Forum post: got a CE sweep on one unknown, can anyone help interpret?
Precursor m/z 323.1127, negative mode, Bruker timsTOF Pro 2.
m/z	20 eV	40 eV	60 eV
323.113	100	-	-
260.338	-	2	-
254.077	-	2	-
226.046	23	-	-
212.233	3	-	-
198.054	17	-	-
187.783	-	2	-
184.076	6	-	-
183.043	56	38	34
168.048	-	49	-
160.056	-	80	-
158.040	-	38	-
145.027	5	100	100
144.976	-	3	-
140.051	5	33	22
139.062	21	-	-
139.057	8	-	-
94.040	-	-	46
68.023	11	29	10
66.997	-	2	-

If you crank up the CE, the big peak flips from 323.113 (C15H14F3N4O-) to 145.027 (C7H4F3-).
{"adduct": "[M-H]-", "fragments": "198.054 C10H7F3N-, 183.043 C10H6F3-, 160.056 C10H7FN-, 158.040 C10H5FN-, 145.027 C7H4F3-, 140.051 C10H6N-, 139.062 C5H7N4O-, 94.040 C4H4N3-", "formula": "C15H15F3N4O", "smiles": "CC(C(=O)NC1CC1c1ccccc1C(F)(F)F)n1cncn1", "name": "2-(1H-1,2,4-triazol-1-yl)-N-{2-[2-(trifluoromethyl)phenyl]cyclopropyl}propanamide"}
